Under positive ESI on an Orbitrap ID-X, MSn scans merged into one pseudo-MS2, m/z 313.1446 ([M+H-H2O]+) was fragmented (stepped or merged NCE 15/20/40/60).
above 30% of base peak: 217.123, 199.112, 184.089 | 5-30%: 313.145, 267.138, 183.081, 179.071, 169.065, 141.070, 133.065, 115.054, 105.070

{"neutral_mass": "330.1467", "candidate_formulas": "C10H16F2N10O (+0.7 ppm), C19H22O5 (+3.5 ppm), C17H19FN4O2 (-4.0 ppm), C8H21F2N8O2P (-4.3 ppm); 27 CHNOPSFCl formulas within 5 ppm", "formula": "C19H22O5", "precursor_ion": "C19H21O4+", "smiles": "CC1=CC(=O)CC2C1(O)CCC(C)C21CC(c2ccoc2)OC1=O", "name": "5'-(furan-3-yl)-4a-hydroxy-4,7-dimethylspiro[5,6,7,8a-tetrahydro-1H-naphthalene-8,3'-oxolane]-2,2'-dione"}
